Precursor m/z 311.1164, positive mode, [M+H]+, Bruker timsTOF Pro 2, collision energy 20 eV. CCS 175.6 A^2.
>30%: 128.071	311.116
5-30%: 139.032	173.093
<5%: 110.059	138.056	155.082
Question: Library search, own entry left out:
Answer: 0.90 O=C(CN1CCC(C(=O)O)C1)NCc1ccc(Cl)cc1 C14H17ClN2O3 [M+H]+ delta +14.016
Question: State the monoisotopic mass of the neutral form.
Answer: 310.1084
Question: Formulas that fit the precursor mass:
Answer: C15H19ClN2O3 (+2.3 ppm), C13H16ClFN6 (-5.7 ppm), C9H19F4N2O3P (+7.0 ppm); 45 CHNOPSFCl formulas within 10 ppm
Question: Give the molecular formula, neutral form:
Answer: C15H19ClN2O3
Question: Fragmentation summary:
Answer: 173.093 C7H13N2O3+, 139.032 C8H8Cl+, 138.056 C7H8NO2+, 128.071 C6H10NO2+
Question: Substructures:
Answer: carboxylic acid; amide; tertiary amine; benzene ring; pyrrolidine; aryl chloride
Question: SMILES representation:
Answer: CC(NC(=O)CN1CCC(C(=O)O)C1)c1ccccc1Cl
Question: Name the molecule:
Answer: 1-({[1-(2-chlorophenyl)ethyl]carbamoyl}methyl)pyrrolidine-3-carboxylic acid
